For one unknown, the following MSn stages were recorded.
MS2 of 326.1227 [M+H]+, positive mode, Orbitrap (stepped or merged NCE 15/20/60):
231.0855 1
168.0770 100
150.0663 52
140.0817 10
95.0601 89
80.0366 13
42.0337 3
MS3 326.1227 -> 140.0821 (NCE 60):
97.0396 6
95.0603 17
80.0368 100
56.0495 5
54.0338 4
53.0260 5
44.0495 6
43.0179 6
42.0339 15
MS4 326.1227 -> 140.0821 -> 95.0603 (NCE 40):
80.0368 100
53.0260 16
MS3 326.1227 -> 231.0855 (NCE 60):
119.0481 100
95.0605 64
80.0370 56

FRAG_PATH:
C14H15F3N5O+ -(C5H5NO)-> C9H10F3N4+
formula: C14H14F3N5O
smiles: c1cccc(N(CC(F)(F)F)C(=O)c2cnc(N(C)C)cn2)n1
